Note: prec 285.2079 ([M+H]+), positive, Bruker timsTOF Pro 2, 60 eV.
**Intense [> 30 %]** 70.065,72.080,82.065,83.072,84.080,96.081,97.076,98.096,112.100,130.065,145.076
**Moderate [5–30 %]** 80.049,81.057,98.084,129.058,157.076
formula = C17H24N4
smiles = CC(Nc1ccnc2ccccc12)C1CN(C)CCN1C
